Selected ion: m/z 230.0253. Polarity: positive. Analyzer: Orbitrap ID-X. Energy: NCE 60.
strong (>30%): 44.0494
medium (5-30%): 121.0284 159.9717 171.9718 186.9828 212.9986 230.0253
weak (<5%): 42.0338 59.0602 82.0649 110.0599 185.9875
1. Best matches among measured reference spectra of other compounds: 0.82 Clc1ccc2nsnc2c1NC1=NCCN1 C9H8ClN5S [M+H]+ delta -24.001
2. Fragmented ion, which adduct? [M+H]+
3. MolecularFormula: C9H9Cl2N3
4. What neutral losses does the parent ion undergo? H3N (ammonia) to 212.9986
5. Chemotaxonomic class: Benzene and substituted derivatives / Halobenzenes
6. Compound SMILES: C1CN=C(Nc2c(Cl)cccc2Cl)N1
7. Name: clonidine
